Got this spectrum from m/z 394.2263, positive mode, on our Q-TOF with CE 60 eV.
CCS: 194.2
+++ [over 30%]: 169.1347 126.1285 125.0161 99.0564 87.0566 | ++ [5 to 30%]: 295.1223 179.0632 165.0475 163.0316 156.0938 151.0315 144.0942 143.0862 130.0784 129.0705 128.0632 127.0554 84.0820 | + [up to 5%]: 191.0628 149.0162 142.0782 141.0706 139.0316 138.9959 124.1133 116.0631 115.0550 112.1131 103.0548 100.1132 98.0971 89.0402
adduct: [M+H]+
neutral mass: 393.2183
precursor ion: C21H33ClN3O2+
fragments: 169.1347 C9H17N2O+; 126.1285 C8H16N+; 125.0161 C7H6Cl+; 99.0564 C4H7N2O+; 87.0566 C3H7N2O+
diagnostic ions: 125.0161 = chlorobenzyl, 84.0820 = tetrahydropyridinium (piperidine type)
formula: C21H32ClN3O2
rdbe: 7
groups: tertiary amine, urea, benzene ring, piperidine, aryl chloride
smiles: CC1CCN(CCNC(=O)NCC2(c3cccc(Cl)c3)CCOCC2)CC1
